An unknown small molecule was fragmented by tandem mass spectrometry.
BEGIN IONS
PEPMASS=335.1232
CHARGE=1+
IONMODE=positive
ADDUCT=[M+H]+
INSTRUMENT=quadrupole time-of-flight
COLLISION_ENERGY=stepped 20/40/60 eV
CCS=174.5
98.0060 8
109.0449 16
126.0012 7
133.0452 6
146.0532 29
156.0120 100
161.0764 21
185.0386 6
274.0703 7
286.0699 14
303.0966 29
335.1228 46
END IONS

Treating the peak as [M+H]+ leaves a neutral of 335.1232 - 1.0073 = 334.1159 Da.
Note: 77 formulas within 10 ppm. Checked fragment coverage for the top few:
C15H13F3N6 +1.6 ppm, 71%
C12H14F4N6O -1.8 ppm, 73%
C8H21F2N6O2PS +2.1 ppm, 50%
C17H19FN2O2S +2.4 ppm, 97%
Flag: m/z 98.0060 has no C12H14F4N6O-derived formula; C17H19FN2O2S gives C4H4NS+.
Note: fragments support C17H19FN2O2S best. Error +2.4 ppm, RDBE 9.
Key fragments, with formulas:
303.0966 C16H16FN2OS+, loss of methanol (CH4O)
286.0699 C16H13FNOS+, loss of CH7NO
161.0764 C11H10F+, loss of C6H10N2O2S
156.0120 C6H6NO2S+, loss of C11H14FN
146.0532 C10H7F+, loss of C7H13N2O2S
109.0449 C7H6F+, loss of C10H14N2O2S; fluorobenzyl
98.0060 C4H4NS+, loss of C13H16FNO2
Putative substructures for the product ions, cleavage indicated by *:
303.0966 *Cc1nc(C(=O)N2CCCCC2c2ccc(F)cc2)cs1
161.0764 *CCCCC(*)c1ccc(F)cc1
156.0120 *C(=O)c1csc(COC)n1
109.0449 *C(*)c1ccc(F)cc1
The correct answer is 2-(4-fluorophenyl)-1-[2-(methoxymethyl)-1,3-thiazole-4-carbonyl]piperidine, C17H19FN2O2S, SMILES COCc1nc(C(=O)N2CCCCC2c2ccc(F)cc2)cs1.
